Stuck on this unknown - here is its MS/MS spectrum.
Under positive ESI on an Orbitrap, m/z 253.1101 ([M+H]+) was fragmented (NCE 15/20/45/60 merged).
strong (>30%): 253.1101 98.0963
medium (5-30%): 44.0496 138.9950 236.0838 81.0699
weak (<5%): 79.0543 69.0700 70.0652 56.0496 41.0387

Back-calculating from [M+H]+, 253.1101 - 1.0073 yields a neutral mass of 252.1028 Da.
Mass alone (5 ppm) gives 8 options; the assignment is C13H17ClN2O, error -0.5 ppm, RDBE 6.
Fragment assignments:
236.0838 C13H15ClNO+, loss of ammonia (H3N)
138.9950 C7H4ClO+, loss of C6H14N2
98.0963 C6H12N+, loss of C7H6ClNO
81.0699 C6H9+, loss of C7H9ClN2O
44.0496 C2H6N+, loss of C11H12ClNO
Fragmentation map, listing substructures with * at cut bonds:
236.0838 *CCCC(CC*)NC(=O)c1cccc(Cl)c1
138.9950 *C(=O)c1cccc(Cl)c1
98.0963 *C1CCCNCC1
Identity: N-(Azepan-4-yl)-3-chlorobenzamide, C13H17ClN2O, structure O=C(NC1CCCNCC1)c1cccc(Cl)c1.
